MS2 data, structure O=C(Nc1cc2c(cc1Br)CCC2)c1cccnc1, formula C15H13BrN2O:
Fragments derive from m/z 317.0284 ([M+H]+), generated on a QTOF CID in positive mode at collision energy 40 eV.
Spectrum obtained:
78.035 2 C5H4N+
79.043 100 C5H5N+
209.072 3 C13H9N2O+
209.108 6 C14H13N2+
210.079 8 C13H10N2O+
237.103 46 C15H13N2O+
317.029 7 C15H14BrN2O+
